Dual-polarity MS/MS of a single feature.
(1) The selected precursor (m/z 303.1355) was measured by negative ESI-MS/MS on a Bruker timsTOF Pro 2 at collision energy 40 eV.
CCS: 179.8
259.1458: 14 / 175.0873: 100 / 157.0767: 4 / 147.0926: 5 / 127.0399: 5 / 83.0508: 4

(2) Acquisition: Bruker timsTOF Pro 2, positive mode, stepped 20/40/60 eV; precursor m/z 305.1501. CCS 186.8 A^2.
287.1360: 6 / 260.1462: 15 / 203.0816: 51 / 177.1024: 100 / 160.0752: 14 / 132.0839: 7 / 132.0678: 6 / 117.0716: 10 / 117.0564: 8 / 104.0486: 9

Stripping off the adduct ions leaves 304.1428 from 303.1355 as [M-H]-, 304.1428 from 305.1501 as [M+H]+.
1. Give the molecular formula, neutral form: C16H20N2O4
2. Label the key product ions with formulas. from the [M+H]+ precursor, 203.0816 C11H11N2O2+, 177.1024 C10H13N2O+, 160.0752 C10H10NO+, 117.0716 C9H9+, 104.0486 C7H6N+
3. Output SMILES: CC(C)(CC(=O)Nc1cccc(N2CCCC2=O)c1)C(=O)O
